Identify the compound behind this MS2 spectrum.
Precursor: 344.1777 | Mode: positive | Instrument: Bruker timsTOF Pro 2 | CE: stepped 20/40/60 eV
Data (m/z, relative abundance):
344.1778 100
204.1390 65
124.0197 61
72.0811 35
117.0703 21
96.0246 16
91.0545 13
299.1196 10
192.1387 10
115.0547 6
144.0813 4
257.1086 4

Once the [M+H]+ adduct is accounted for, M = 344.1777 - 1.0073 = 343.1704 Da.
A 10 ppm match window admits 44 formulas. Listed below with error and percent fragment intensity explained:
C16H23F2N3O3 -0.9 ppm, 99%
C19H22FN3O2 +2.4 ppm, 100%
C19H25N3OS -4.1 ppm, 99%
C12H19F2N9O +6.9 ppm, 100%
Fragments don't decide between C19H22FN3O2 and C12H19F2N9O here. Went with C19H22FN3O2 (+2.4 ppm, RDBE 10).
Main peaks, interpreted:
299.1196 C17H16FN2O2+, loss of dimethylamine or ethylamine (C2H7N)
192.1387 C12H18NO+, loss of C7H5FN2O
144.0813 C10H10N+, loss of C9H13FN2O2
124.0197 C6H3FNO+, loss of C13H20N2O
117.0703 C9H9+, loss of C10H14FN3O2
115.0547 C9H7+, loss of C10H16FN3O2
96.0246 C5H3FN+, loss of C14H20N2O2
91.0545 C7H7+, loss of C12H16FN3O2; benzyl/tropylium
72.0811 C4H10N+, loss of C15H13FN2O2
Suggested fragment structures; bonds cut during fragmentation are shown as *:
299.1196 *CCOC(CNC(=O)c1ccncc1F)C(*)c1ccccc1
192.1387 *C1OCCN(CC)C1c1ccccc1
144.0813 *CN(CC)C(*)c1ccccc1
124.0197 *C(=O)c1ccncc1F
Answer: N-{[(2S,3S)-4-ethyl-3-phenylmorpholin-2-yl]methyl}-3-fluoropyridine-4-carboxamide; C19H22FN3O2; CCN1CCOC(CNC(=O)c2ccncc2F)C1c1ccccc1
